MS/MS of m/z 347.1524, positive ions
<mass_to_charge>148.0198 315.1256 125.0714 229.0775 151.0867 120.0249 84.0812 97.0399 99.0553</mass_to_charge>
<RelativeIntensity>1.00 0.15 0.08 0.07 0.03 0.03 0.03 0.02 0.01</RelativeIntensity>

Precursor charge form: [M+H]+. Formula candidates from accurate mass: C15H24FN2O4P (-1.9 ppm), C9H21ClF2N8O2 (+2.1 ppm), C17H19FN4O3 (+2.9 ppm), C13H24F2O8 (+3.5 ppm); 69 CHNOPSFCl formulas within 10 ppm. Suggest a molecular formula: C17H19FN4O3. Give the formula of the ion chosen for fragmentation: C17H20FN4O3+. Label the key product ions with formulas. 315.1256 C16H16FN4O2+; 229.0775 C13H10FN2O+; 151.0867 C8H11N2O+; 148.0198 C8H3FNO+; 125.0714 C6H9N2O+; 120.0249 C7H3FN+. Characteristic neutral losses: CH4O (methanol) to 315.1256. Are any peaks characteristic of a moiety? 84.0812 = tetrahydropyridinium (piperidine type). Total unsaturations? 10. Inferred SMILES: COCCN1C(=O)NC2CN(C(=O)c3ccc(F)c(C#N)c3)CCC21. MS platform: Bruker timsTOF Pro 2. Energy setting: 40 eV. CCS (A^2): 174.9.
